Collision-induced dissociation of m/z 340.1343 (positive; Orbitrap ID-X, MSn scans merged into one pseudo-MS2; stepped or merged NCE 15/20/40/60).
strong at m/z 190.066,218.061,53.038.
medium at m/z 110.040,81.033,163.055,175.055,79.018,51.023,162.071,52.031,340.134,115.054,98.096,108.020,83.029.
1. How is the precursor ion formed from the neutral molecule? [M+H]+
2. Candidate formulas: C20H18FNO3 (-0.1 ppm), C14H19FN5O2P (+2.9 ppm), C23H17NO2 (+3.2 ppm), C8H21F3N5O4P (-3.8 ppm), C15H22ClN5S (-4.2 ppm); 30 CHNOPSFCl formulas within 5 ppm
3. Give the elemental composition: C20H18FNO3
4. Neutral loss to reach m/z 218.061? C8H10O
5. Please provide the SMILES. Cc1ccc(OCc2ccc(C(=O)Nc3ccc(F)cc3)o2)cc1C
6. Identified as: 5-[(3,4-dimethylphenoxy)methyl]-N-(4-fluorophenyl)furan-2-carboxamide
